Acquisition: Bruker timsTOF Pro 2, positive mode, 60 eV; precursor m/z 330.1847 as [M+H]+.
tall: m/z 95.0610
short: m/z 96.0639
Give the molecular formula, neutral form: C16H20FN7
Elucidated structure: Cc1cc(C#N)nc(NCC2CC(F)CN2Cc2cnn(C)c2)n1
